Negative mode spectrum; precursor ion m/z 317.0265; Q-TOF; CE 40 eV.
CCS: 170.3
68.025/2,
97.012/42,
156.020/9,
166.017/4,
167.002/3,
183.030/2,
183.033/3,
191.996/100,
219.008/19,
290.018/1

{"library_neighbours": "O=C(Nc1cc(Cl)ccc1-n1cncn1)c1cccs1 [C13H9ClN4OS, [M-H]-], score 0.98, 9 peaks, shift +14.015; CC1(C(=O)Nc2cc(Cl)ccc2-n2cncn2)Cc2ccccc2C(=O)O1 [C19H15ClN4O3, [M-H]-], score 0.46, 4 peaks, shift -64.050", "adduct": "[M-H]-", "neutral_mass": "318.0342", "formula": "C14H11ClN4OS", "groups": "amide; benzene ring; thiophene; aryl chloride", "smiles": "Cc1ccc(C(=O)Nc2cc(Cl)ccc2-n2cncn2)s1"}
